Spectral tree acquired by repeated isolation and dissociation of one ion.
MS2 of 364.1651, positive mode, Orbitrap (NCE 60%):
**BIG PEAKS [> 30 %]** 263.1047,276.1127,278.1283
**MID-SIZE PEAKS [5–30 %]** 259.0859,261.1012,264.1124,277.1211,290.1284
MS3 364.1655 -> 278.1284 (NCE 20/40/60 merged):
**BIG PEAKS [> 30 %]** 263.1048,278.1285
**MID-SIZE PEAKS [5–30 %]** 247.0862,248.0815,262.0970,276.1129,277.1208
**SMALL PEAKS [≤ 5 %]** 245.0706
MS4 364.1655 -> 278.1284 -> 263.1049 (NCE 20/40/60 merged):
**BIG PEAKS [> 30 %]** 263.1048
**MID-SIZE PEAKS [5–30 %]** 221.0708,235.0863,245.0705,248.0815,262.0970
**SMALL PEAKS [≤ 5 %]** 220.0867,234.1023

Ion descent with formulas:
C21H22N3O3+ -(C4H6O2)-> C17H16N3O+ -(CH3)-> C16H13N3O+
Question: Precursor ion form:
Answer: [M+H]+
Question: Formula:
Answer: C21H21N3O3
Question: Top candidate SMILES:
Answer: CNc1ncc(-c2ccc3c(=O)c(C(=O)O)cn(C4CC4)c3c2C)cc1C
Question: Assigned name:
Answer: Ozenoxacin
